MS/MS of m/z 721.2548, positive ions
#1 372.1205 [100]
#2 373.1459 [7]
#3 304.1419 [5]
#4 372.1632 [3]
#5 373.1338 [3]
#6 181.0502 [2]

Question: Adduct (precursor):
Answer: [2M+Na]+
Question: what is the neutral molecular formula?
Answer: C18H20FNO5
Question: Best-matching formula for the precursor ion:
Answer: C36H40F2N2NaO10+
Question: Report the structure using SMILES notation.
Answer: COC(=O)c1cc(F)cc(C(=O)N2C(C(=O)O)CC3CCCCC32)c1
Question: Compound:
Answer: 1-[3-fluoro-5-(methoxycarbonyl)benzoyl]-octahydro-1H-indole-2-carboxylic acid
Question: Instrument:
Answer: Bruker timsTOF Pro 2
Question: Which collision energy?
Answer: 60 eV
Question: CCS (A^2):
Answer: 265.1
